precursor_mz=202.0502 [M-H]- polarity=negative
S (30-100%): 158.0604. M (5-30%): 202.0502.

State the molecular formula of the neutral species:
C11H9NO3
Elucidated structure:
Cc1cccc2c(=O)c(C(=O)O)c[nH]c12
Which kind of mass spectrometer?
Orbitrap ID-X
Energy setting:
NCE 30%
